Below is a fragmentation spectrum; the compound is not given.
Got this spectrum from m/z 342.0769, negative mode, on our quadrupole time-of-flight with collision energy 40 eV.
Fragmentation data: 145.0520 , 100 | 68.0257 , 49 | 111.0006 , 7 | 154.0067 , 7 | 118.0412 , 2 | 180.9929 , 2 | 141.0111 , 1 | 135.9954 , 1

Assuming [M-H]-, subtracting the adduct gives 342.0769 + 1.0073 = 343.0842 Da for the neutral.
Note: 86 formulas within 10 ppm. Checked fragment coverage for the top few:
C11H11F2N7O4 +0.3 ppm, 100%
C13H17N3O6S +1.1 ppm, 100%
C16H14ClN5O2 +1.7 ppm, 100%
C15H14N5O3P +2.2 ppm, 100%
C11H15Cl2N9 +4.2 ppm, 100%
No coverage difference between C16H14ClN5O2 and C11H15Cl2N9 was observed; formula = C16H14ClN5O2 (+1.7 ppm, RDBE 12).
Interpretation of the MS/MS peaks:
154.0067 C7H5ClNO-, loss of C9H8N4O
145.0520 C7H5N4-, loss of C9H8ClNO2
111.0006 C6H4Cl-, loss of C10H9N5O2
68.0257 C2H2N3-, loss of C14H11ClN2O2
Fragment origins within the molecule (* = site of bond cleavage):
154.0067 *NCc1cc(Cl)ccc1O*
145.0520 *c1ccnc(-n2cncn2)c1
111.0006 *c1ccc(Cl)cc1*
68.0257 *n1cncn1
In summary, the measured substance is COc1ccc(Cl)cc1CNC(=O)c1ccnc(-n2cncn2)c1, of composition C16H14ClN5O2.
